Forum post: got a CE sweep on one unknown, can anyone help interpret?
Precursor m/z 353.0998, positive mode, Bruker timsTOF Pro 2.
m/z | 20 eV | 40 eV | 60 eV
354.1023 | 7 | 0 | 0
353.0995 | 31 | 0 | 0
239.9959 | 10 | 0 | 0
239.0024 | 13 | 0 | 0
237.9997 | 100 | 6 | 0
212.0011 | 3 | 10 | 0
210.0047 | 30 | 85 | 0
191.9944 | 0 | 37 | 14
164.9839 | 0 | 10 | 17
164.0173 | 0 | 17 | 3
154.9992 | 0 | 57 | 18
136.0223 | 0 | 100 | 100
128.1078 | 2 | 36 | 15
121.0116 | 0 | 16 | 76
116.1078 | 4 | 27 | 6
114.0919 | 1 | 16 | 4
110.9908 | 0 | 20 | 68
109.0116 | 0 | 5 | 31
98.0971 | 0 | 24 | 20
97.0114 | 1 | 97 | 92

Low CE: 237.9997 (C10H8NO2S2+) most intense. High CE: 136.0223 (C7H6NS+) most intense.
{"adduct": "[M+H]+", "fragments": "237.9997 C10H8NO2S2+; 210.0047 C9H8NOS2+; 191.9944 C9H6NS2+; 164.0173 C8H6NOS+; 136.0223 C7H6NS+; 128.1078 C7H14NO+; 116.1078 C6H14NO+; 114.0919 C6H12NO+", "formula": "C16H20N2O3S2", "smiles": "CC1CN(C(=O)CSCc2cc(-c3cccs3)on2)CC(C)O1", "name": "1-(2,6-dimethylmorpholin-4-yl)-2-({[5-(thiophen-2-yl)-1,2-oxazol-3-yl]methyl}sulfanyl)ethan-1-one"}
